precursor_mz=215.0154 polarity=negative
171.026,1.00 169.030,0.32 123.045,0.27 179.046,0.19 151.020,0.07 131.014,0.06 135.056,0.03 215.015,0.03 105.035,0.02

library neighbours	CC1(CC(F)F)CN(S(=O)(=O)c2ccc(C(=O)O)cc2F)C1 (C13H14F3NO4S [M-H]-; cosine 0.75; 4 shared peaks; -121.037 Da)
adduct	[M-H]-
neutral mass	216.0234
candidate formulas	C4H7ClF2N4O2 (+0.5 ppm), C9H10Cl2N2 (+2.7 ppm), C9H6F2O4 (-3.4 ppm); 13 CHNOPSFCl formulas within 5 ppm
formula	C9H6F2O4
fragments	171.026 C8H5F2O2-; 151.020 C8H4FO2-; 131.014 C8H3O2-
neutral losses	CO2 (carbon dioxide) to 171.026
smiles	O=C(O)Cc1ccc2c(c1)OC(F)(F)O2
instrument	Orbitrap ID-X
collision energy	NCE 15%
